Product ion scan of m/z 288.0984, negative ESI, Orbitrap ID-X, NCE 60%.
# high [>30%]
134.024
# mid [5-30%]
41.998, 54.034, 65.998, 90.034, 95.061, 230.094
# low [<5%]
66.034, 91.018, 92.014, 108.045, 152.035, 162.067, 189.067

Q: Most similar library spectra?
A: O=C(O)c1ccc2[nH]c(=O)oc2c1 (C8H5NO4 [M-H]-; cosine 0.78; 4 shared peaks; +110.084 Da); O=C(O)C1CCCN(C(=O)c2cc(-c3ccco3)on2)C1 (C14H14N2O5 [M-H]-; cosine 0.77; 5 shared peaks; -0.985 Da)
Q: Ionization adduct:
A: [M-H]-
Q: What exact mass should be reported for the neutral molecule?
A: 289.1063
Q: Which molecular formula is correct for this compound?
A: C14H15N3O4
Q: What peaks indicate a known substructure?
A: 41.998 = cyanate
Q: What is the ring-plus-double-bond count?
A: 9
Q: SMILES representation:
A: Cc1cc(C(=O)Nc2cccc(OCC(=O)O)c2)n(C)n1
